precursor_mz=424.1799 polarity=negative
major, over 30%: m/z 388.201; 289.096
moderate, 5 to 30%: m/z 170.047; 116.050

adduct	[M+Cl]-
neutral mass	389.2103
formula	C24H27N3O2
smiles	Cc1cccc(C(=O)Nc2c(C(=O)N3CCC(C)CC3)[nH]c3ccc(C)cc23)c1
name	3-methyl-N-[5-methyl-2-(4-methylpiperidine-1-carbonyl)-1H-indol-3-yl]benzamide
instrument	Orbitrap ID-X
collision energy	NCE 15/20/60 merged
